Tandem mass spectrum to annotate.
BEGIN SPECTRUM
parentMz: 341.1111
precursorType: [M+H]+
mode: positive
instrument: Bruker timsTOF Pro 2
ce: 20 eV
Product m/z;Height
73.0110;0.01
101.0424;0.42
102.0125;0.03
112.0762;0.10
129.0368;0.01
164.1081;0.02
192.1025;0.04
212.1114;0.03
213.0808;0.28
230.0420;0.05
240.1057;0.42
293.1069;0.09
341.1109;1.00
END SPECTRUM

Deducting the [M+H]+ adduct from the precursor gives 341.1111 - 1.0073 = 340.1038 Da.
Neutral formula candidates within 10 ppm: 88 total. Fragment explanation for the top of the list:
C11H21FN4O3S2 -0.3 ppm, 98%
C9H15F3N8OS -1.0 ppm, 100%
C12H14F2N8S +2.4 ppm, 99%
C14H20N4O2S2 +3.1 ppm, 100%
Candidate C14H20N4O2S2 preferred (+3.1 ppm, RDBE 7); candidates such as C9H15F3N8OS achieve the same coverage only with more heteroatom kinds.
How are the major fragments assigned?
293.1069 C13H17N4O2S+, loss of methanethiol (CH4S)
240.1057 C12H18NO2S+, loss of C2H3N3S
213.0808 C8H13N4OS+, loss of C6H8OS
212.1114 C11H18NOS+, loss of C3H3N3OS
192.1025 C11H14NO2+, loss of C3H7N3S2
112.0762 C6H10NO+, loss of C8H11N3OS2
101.0424 C5H9S+, loss of C9H12N4O2S
These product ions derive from S(C)C1(C(=O)N2CCC(C(=O)Nc3nncs3)CC2)CCC1, molecular formula C14H20N4O2S2.
